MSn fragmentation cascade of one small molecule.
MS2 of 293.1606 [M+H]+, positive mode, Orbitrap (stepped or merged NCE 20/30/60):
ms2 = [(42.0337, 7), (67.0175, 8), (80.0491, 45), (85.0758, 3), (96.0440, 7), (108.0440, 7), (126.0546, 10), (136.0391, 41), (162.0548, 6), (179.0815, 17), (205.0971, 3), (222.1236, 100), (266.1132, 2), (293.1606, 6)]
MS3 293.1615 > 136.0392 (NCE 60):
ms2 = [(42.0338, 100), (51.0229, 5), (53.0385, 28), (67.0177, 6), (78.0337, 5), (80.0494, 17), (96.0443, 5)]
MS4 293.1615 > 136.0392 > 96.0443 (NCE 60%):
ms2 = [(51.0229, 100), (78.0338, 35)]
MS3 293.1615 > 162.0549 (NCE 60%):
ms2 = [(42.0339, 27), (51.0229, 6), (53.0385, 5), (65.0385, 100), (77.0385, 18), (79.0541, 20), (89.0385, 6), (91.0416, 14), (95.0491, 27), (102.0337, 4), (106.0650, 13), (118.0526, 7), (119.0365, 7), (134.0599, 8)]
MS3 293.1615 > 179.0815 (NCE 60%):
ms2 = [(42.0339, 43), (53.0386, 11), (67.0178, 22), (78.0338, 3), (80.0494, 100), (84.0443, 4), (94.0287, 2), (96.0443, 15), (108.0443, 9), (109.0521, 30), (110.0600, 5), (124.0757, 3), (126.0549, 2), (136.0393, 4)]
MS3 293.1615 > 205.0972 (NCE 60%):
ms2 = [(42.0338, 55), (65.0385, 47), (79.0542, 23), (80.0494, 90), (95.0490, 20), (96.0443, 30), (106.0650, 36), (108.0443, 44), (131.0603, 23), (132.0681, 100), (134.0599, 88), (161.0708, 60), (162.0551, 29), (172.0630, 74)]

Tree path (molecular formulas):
C14H21N4O3+ -(C7H15N3O)-> C7H6NO2+ -(C2O)-> C5H6NO+
C14H21N4O3+ -(C5H13N3O)-> C9H8NO2+
C14H21N4O3+ -(C5H10N2O)-> C9H11N2O2+
C14H21N4O3+ -(C3H8N2O)-> C11H13N2O2+
{"formula": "C14H20N4O3", "smiles": "CCNC(=O)N1CCN(C(=O)c2ccn(C)c(=O)c2)CC1"}
